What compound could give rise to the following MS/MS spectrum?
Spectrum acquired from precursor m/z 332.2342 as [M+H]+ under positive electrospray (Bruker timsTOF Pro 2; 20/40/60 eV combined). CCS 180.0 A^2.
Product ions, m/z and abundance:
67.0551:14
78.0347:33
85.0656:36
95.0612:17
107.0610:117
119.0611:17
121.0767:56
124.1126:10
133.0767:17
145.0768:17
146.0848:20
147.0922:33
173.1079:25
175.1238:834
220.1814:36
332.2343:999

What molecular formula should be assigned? C19H29N3O2. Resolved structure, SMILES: CCN(CC1CCN(c2ccccn2)CC1)C(=O)C1CCCOC1. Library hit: N-ethyl-N-{[1-(pyridin-2-yl)piperidin-4-yl]methyl}oxane-3-carboxamide.
